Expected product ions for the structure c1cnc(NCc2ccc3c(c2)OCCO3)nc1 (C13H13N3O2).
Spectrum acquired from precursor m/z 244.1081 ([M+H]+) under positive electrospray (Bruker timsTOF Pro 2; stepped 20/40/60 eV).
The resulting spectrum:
> 149.0600=100
> 108.0559=61
> 123.0445=23
> 77.0386=21
> 105.0339=9
> 121.0650=9
> 79.0290=7
> 91.0543=6
> 131.0491=4
> 93.0700=3
> 103.0545=2
> 81.0450=2
Ion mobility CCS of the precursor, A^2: 151.7
